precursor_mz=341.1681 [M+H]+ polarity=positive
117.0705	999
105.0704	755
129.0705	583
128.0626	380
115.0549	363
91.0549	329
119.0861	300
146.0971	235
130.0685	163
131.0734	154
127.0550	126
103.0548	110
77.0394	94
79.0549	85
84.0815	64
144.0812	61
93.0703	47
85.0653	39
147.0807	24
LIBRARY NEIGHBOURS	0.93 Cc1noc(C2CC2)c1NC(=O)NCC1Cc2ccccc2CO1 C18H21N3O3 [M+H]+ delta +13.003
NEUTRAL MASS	340.1598
FORMULA	C17H22F2N2O3
PRECURSOR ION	C17H23F2N2O3+
FRAGMENTS	128.0626 C10H8+, 117.0705 C6H10FO+, 115.0549 C6H8FO+, 105.0704 C8H9+, 91.0549 C4H8FO+
SMILES	C1c2ccccc2COC1CNC(=O)NC1CCC(OC(F)F)C1
INSTRUMENT	Bruker timsTOF Pro 2
COLLISION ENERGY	60 eV
